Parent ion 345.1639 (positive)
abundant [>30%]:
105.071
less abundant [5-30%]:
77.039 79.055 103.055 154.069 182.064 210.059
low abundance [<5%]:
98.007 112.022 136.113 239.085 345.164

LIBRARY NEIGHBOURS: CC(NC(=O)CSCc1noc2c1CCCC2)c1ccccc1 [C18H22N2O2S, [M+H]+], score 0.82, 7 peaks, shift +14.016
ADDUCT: [M+H]+
CANDIDATE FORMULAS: C13H30Cl2N4S (-0.6 ppm), C11H26ClFN6OS (+1.4 ppm), C19H24N2O2S (+2.3 ppm), C11H29ClN6S2 (-5.1 ppm), C11H20F4N6O2 (-5.1 ppm); 64 CHNOPSFCl formulas within 10 ppm
FORMULA: C19H24N2O2S
SMILES: C1CC(C)Cc2sc(=O)n(CC(=O)N(C)Cc3ccccc3C)c21
NAME: N-methyl-2-(6-methyl-2-oxo-2,3,4,5,6,7-hexahydro-1,3-benzothiazol-3-yl)-N-[(2-methylphenyl)methyl]acetamide
INSTRUMENT: Bruker timsTOF Pro 2
COLLISION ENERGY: stepped 20/40/60 eV
CCS: 177.4
